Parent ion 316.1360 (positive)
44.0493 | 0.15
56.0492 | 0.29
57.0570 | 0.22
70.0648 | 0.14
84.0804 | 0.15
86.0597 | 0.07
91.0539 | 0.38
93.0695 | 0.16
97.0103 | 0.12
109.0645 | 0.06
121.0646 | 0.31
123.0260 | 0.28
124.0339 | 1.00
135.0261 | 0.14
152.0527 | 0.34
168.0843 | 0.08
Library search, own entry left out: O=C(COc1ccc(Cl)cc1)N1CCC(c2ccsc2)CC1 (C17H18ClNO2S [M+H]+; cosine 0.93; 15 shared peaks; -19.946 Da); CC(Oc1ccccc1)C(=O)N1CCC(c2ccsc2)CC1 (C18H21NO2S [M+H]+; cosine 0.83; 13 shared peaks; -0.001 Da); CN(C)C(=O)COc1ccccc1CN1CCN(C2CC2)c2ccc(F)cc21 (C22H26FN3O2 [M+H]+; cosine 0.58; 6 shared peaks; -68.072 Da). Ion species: [M+H]+. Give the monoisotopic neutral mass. 315.1293. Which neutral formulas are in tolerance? C8H19F2N7O2S (-0.6 ppm), C15H19F2NO4 (+1.6 ppm), C18H21NO2S (-1.8 ppm), C10H23ClFN5OS (-2.7 ppm), C10H20ClF2N5O2 (+4.3 ppm); 20 CHNOPSFCl formulas within 5 ppm. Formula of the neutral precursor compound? C18H21NO2S. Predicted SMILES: c1(OCC(=O)N2CCC(c3ccsc3)CC2)ccccc1C. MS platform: Orbitrap ID-X. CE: 60% (normalized).
